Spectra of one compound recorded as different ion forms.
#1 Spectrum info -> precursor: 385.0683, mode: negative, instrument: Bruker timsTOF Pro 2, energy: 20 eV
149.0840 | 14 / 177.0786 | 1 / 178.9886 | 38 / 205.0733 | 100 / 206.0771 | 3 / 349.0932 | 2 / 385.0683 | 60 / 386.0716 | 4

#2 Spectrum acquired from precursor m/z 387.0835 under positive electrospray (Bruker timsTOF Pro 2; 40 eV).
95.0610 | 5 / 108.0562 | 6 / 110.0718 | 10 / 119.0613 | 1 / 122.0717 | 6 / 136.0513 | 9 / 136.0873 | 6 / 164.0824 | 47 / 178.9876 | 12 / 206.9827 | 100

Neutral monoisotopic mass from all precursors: 386.0756 from 385.0683 as [M-H]-; 386.0762 from 387.0835 as [M+H]+.
1. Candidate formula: C16H14ClF3N4O2
2. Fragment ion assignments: from the [M+H]+ precursor, 206.9827 C8H3ClF3O+; 178.9876 C7H3ClF3+; 164.0824 C8H10N3O+; 110.0718 C5H8N3+; 108.0562 C5H6N3+
3. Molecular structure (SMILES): Cn1cc(N2CCC(NC(=O)c3ccc(C(F)(F)F)cc3Cl)C2=O)cn1
